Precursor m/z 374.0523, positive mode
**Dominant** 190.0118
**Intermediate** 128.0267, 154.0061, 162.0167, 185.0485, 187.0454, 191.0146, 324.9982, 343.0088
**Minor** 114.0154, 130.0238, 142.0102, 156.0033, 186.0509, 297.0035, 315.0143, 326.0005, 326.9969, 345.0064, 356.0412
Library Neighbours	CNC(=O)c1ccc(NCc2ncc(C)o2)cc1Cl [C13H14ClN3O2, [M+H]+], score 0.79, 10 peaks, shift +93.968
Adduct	[M+H]+
Formula	C15H11ClF3N3O3
Fragments	324.9982 C14H5ClF3N2O2+, 190.0118 C7H3F3NO2+, 162.0167 C6H3F3NO+
Smiles	CNC(=O)c1cc(NC(=O)c2ccc(C(F)(F)F)[nH]c2=O)ccc1Cl
Instrument	Bruker timsTOF Pro 2
Collision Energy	40 eV
Ccs	181.6
